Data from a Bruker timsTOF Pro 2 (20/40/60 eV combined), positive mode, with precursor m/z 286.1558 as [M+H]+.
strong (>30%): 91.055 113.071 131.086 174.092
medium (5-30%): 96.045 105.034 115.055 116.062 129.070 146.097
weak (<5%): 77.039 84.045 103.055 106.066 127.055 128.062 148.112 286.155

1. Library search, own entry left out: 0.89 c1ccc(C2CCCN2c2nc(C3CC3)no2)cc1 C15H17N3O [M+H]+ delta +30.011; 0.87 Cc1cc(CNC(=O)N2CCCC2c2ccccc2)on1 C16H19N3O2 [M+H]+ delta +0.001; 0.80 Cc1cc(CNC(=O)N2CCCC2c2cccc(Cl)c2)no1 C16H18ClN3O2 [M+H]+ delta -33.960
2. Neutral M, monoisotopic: 285.1477
3. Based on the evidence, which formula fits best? C16H19N3O2
4. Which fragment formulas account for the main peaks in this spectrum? 131.086 C10H11+; 113.071 C5H9N2O+; 91.055 C7H7+
5. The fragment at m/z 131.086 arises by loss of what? C6H9N3O2
6. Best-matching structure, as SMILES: C1CC(c2ccccc2)N(C(=O)NCc2cc(C)on2)C1
7. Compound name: N-[(5-methyl-1,2-oxazol-3-yl)methyl]-2-phenylpyrrolidine-1-carboxamide
